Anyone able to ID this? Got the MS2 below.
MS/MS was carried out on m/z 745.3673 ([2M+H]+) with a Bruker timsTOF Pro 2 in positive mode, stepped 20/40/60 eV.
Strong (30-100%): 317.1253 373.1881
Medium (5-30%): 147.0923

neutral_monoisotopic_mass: 372.1798. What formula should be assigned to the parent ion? C38H49N8O8+. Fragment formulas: 147.0923 C9H11N2+. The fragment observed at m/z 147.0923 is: C9H11N2+. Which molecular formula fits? C19H24N4O4. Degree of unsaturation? 10. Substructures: amide, lactam, pyridine. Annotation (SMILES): CC(C)(C)OCc1cc(C(=O)NC2CCCN(c3cccnc3)C2=O)no1. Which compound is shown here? 5-[(tert-butoxy)methyl]-N-[2-oxo-1-(pyridin-3-yl)piperidin-3-yl]-1,2-oxazole-3-carboxamide.
